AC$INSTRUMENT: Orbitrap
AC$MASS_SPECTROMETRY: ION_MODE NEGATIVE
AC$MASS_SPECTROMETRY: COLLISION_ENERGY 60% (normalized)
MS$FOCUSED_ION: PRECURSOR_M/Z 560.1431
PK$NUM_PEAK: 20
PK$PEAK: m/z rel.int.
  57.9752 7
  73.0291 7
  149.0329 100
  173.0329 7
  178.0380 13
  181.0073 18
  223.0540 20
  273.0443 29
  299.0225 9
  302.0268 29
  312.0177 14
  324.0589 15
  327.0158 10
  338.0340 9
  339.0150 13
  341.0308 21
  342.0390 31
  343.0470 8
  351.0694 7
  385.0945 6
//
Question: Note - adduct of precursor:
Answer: [M+HCOO]-
Question: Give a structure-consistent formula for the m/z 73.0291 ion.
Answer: C3H5O2-
Question: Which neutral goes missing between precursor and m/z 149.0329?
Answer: C17H21N3O7S
Question: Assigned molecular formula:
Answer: C21H24F3N5O5S
Question: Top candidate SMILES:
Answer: Cc1[nH]nc(C(F)(F)F)c1Cc1sc2c(c1C(=O)N1CC(C)(O)CO1)c(=O)n(C)c(=O)n2C(C)C
